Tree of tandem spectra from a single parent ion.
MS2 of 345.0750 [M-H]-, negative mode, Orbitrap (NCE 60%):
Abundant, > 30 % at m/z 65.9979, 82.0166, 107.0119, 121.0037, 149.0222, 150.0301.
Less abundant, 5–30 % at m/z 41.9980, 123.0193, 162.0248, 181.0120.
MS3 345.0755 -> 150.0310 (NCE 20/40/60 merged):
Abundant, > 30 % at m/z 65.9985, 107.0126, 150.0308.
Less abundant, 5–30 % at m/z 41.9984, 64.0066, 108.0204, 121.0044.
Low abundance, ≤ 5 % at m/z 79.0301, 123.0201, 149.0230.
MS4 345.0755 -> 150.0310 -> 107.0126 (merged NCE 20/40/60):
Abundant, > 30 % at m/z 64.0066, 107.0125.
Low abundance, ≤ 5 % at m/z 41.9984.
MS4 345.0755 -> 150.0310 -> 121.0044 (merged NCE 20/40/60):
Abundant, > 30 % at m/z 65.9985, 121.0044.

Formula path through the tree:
C16H14ClN4O3- -(C10H10ClNO)-> C6H4N3O2- -(C2H3O)-> C4HN3O-
C16H14ClN4O3- -(C10H10ClNO)-> C6H4N3O2- -(CH3N)-> C5HN2O2-
Give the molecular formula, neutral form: C16H15ClN4O3
Structure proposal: Cc1noc2ncn(CC(=O)NCCc3ccccc3Cl)c(=O)c12
What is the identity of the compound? N-[2-(2-CHLOROPHENYL)ETHYL]-2-{3-METHYL-4-OXO-4H,5H-[1,2]OXAZOLO[5,4-D]PYRIMIDIN-5-YL}ACETAMIDE
